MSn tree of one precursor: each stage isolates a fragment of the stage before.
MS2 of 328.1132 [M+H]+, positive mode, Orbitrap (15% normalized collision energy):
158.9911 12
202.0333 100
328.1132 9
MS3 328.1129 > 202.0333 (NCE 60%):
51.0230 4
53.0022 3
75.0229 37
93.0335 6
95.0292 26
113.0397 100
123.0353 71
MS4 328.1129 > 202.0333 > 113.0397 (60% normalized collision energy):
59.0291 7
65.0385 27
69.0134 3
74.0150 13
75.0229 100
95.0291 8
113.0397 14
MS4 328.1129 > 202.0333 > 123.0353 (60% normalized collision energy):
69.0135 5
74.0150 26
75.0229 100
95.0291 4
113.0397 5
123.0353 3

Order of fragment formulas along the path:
C14H19FN3O3S+ -(C6H10N2O)-> C8H9FNO2S+
So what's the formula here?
C14H18FN3O3S
Tentative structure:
CN(Cc1noc(C(C)(C)C)n1)S(=O)(=O)c1ccc(F)cc1
